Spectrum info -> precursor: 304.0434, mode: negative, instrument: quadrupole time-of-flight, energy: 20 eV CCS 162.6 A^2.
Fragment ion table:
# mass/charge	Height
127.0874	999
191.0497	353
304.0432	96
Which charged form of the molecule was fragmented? [M-H]-. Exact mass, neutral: 305.0504. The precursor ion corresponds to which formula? C10H14N3O4S2-. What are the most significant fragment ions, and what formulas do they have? 191.0497 C6H11N2O3S-, 127.0874 C6H11N2O-. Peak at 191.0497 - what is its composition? C6H11N2O3S-. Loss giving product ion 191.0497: C4H3NOS. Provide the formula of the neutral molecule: C10H15N3O4S2. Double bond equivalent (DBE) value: 5. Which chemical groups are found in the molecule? amide; sulfonamide; pyrrolidine; thiazole. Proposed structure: CNC(=O)C1CCCN1S(=O)(=O)c1sc(=O)[nH]c1C.
